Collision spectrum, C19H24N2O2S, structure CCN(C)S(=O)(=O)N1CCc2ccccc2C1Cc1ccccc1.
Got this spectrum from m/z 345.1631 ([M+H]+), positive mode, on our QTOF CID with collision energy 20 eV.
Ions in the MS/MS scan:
strong (>30%): 91.0548 207.1177 222.1286 345.1639
medium (5-30%): 129.0705 205.1020 253.1014
weak (<5%): 105.0704 122.0276 132.0814 281.2020 288.1062
